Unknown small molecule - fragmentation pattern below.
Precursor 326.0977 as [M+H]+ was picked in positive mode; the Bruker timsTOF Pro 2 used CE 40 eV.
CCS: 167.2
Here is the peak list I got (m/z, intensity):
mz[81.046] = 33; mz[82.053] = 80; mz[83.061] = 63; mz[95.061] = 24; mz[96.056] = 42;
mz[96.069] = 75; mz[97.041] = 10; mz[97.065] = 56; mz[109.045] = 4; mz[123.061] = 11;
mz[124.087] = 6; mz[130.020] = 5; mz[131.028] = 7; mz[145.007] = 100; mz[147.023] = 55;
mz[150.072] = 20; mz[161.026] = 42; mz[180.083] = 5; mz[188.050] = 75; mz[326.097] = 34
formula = C14H16FN3O3S
smiles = Cn1cnc(S(=O)(=O)N2CCOCC2c2cccc(F)c2)c1
